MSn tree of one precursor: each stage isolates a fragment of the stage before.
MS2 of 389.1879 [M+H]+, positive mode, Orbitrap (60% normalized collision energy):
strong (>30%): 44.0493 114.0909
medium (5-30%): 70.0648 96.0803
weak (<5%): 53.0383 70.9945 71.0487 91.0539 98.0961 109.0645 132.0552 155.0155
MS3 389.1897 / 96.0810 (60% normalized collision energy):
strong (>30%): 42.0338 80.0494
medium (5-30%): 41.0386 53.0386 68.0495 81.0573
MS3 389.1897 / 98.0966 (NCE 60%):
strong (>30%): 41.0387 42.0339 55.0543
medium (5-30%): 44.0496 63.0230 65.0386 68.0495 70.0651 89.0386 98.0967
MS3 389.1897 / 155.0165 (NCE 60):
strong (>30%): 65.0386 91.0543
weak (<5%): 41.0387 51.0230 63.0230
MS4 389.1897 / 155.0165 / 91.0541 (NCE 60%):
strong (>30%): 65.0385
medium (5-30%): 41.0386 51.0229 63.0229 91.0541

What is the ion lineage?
C21H29N2O3S+, minus C15H19NO3S gives C6H10N+
C21H29N2O3S+, minus C15H17NO3S gives C6H12N+
C21H29N2O3S+, minus C14H22N2O gives C7H7O2S+, minus O2S gives C7H7+
{"formula": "C21H28N2O3S", "smiles": "Cc1ccc(S(=O)(=O)NC(CCN2CCC(O)CC2)c2ccccc2)cc1"}
